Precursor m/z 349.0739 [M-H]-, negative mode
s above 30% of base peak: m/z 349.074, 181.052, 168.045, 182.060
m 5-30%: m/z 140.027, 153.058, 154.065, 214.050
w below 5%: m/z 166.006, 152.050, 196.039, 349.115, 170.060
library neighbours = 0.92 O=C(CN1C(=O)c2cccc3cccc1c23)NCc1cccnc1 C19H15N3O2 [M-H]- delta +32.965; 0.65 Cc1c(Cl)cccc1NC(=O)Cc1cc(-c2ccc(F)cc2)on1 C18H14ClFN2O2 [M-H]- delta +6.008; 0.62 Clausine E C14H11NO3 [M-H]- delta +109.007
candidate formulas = C20H15ClN2O2 (-2.9 ppm), C11H17ClFN6O2P (-3.3 ppm), C11H16F2N6OS2 (+4.8 ppm); 62 CHNOPSFCl formulas within 5 ppm
formula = C20H15ClN2O2
precursor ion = C20H14ClN2O2-
smiles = Cc1cc(Cl)ccc1NC(=O)CN1C(=O)c2cccc3cccc1c23
instrument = Orbitrap ID-X
collision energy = NCE 20/45/60 merged
